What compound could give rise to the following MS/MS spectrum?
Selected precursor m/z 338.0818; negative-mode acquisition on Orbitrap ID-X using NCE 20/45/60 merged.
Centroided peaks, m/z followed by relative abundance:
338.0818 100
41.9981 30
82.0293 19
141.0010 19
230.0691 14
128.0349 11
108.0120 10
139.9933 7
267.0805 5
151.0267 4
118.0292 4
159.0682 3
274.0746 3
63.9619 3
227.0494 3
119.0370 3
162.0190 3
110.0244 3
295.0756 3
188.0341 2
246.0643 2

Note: [M-H]- assumed; M = 338.0818 + 1.0073 = 339.0891 Da.
Formula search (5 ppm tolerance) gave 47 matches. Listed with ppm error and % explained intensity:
C14H17N3O5S +0.5 ppm, 100%
C12H19F2N3O2S2 +1.2 ppm, 100%
C11H18FN3O6S -2.8 ppm, 98%
Result: C14H17N3O5S (+0.5 ppm, RDBE 8). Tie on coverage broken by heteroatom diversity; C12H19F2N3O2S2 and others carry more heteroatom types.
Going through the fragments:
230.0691 C12H10N2O3-, loss of C2H6NO2S
141.0010 C6H5O2S-, loss of C8H11N3O3
108.0120 C2H6NO2S-, loss of C12H10N2O3
82.0293 C4H4NO-, loss of C10H12N2O4S
41.9981 CNO-, loss of C13H16N2O4S; cyanate
Fragment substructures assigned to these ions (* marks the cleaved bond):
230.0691 *c1ccc(C(=O)NC2CCC(=O)NC2=O)cc1
141.0010 *c1ccc(S(*)(=O)=O)cc1
108.0120 *S(=O)(=O)N(C)C
Taken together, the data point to CN(C)S(=O)(=O)c1ccc(C(=O)NC2CCC(=O)NC2=O)cc1 (C14H17N3O5S).
